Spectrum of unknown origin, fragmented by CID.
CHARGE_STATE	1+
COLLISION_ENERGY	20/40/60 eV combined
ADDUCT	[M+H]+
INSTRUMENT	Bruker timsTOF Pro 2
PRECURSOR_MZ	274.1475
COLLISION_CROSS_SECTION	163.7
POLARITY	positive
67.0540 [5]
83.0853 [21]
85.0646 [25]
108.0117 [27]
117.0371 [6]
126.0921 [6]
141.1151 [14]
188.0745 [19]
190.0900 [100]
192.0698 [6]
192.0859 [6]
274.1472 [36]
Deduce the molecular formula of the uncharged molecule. C13H23NO3S. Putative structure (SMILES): CC1OCCC1S(=O)CC(=O)NC1CCCCC1.
